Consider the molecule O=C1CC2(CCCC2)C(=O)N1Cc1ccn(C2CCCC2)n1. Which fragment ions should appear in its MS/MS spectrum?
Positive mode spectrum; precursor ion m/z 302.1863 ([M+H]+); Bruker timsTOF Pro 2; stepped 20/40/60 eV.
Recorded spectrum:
mz 81.045 abund 64
mz 98.072 abund 7
mz 109.065 abund 2
mz 149.108 abund 10
mz 234.124 abund 44
mz 302.187 abund 100
